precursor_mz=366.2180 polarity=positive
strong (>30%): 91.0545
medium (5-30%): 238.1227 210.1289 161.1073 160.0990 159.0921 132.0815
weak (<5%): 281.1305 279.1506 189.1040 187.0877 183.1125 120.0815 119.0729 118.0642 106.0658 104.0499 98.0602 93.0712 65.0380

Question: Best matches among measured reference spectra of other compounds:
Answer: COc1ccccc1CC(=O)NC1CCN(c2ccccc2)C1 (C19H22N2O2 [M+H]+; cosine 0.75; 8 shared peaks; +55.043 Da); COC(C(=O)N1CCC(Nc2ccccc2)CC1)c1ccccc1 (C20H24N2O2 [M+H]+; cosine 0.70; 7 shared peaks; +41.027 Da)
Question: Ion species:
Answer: [M+H]+
Question: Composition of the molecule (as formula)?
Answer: C22H27N3O2
Question: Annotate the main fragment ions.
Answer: 187.0877 C11H11N2O+, 161.1073 C10H13N2+, 160.0990 C10H12N2+, 159.0921 C10H11N2+, 132.0815 C9H10N+, 120.0815 C8H10N+, 104.0499 C7H6N+, 91.0545 C7H7+
Question: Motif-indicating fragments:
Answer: 91.0545 = benzyl/tropylium
Question: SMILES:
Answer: c1(CN(C(=O)C(=O)N2CCN(c3ccccc3)CC2)C(C)C)ccccc1
Question: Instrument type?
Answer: Bruker timsTOF Pro 2
Question: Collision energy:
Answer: 40 eV
Question: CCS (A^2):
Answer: 186.5
